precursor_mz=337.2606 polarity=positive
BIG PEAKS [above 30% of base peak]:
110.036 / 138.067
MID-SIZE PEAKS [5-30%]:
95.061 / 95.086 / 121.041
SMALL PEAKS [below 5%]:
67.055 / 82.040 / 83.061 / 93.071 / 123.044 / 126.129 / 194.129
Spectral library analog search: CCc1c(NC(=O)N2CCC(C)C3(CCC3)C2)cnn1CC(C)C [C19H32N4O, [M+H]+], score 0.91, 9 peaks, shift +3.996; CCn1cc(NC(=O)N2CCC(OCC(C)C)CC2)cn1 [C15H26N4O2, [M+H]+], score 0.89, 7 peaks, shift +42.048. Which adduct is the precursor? [M+H]+. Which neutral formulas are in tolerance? C11H32N10S (+0.3 ppm), C18H32N4O2 (+2.4 ppm), C13H30F2N8 (-8.4 ppm); 12 CHNOPSFCl formulas within 10 ppm. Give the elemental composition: C18H32N4O2. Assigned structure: CCc1c(NC(=O)N(C)CC2CCCCC2O)cnn1CC(C)C. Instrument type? Bruker timsTOF Pro 2. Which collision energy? 60 eV. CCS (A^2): 188.4.
